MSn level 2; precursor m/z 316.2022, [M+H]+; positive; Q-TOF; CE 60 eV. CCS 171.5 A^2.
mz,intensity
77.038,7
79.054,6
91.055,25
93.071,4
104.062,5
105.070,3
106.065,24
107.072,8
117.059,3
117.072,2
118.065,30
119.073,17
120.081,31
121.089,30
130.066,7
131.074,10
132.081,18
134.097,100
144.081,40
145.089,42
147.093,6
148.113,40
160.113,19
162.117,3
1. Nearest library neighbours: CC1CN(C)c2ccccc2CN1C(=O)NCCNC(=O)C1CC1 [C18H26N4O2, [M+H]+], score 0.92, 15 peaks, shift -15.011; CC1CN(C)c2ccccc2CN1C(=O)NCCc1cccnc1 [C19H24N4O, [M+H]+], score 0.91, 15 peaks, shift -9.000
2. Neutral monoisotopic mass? 315.1947
3. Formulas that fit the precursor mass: C18H25N3O2 (+0.8 ppm), C15H29ClF3N (+2.7 ppm), C11H22FN9O (+5.7 ppm), C10H26FN5O5 (+9.9 ppm); 19 CHNOPSFCl formulas within 10 ppm
4. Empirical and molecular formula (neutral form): C18H25N3O2
5. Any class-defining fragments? 91.055 = benzyl/tropylium
6. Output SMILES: CC1CN(C)c2ccccc2CN1C(=O)NC1CC2CCC1O2
